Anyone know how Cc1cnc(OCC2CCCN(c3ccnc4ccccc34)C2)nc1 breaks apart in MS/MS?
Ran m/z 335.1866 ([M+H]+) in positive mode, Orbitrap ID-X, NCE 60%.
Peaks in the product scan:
{"mass_to_charge": [130.0650, 135.0438, 156.0679, 157.0758, 169.0759, 170.0838, 171.0916, 183.0916, 197.1071, 209.1073, 223.1230, 225.1387],
 "intensity": [94, 55, 104, 231, 173, 110, 999, 75, 61, 122, 54, 254]}
